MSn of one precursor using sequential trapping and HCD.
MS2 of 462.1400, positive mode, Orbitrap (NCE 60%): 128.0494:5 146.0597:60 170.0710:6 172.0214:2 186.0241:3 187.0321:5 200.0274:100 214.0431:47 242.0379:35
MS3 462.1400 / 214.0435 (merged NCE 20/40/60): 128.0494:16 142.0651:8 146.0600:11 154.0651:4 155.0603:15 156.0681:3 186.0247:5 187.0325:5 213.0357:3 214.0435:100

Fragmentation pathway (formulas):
C24H21FN5O2S+, minus C13H13FN2O2 gives C11H8N3S+
Ion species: [M+H]+
Which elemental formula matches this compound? C24H20FN5O2S
Which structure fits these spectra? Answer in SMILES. C1(c2noc3ccc(F)cc23)CCN(C(=O)CSc2nnc3ccc4ccccc4n23)CC1
